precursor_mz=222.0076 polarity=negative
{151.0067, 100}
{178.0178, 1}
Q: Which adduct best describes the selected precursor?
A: [M-H]-
Q: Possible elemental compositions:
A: C9H6ClN3O2 (+0.1 ppm), C8H6N3O3P (+0.9 ppm), C7H2FN5O3 (+3.2 ppm), C5H4F3N5S (+4.2 ppm), C5H7FN3O4P (-4.2 ppm); 6 CHNOPSFCl formulas within 5 ppm
Q: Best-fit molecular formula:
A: C9H6ClN3O2
Q: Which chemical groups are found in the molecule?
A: carboxylic acid; benzene ring; aryl chloride
Q: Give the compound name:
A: 5-CHLORO-2-(1H-1,2,4-TRIAZOL-1-YL)BENZOIC ACID
Q: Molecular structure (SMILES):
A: O=C(O)c1cc(Cl)ccc1-n1cncn1
Q: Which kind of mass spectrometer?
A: Orbitrap ID-X
Q: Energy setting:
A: NCE 20%
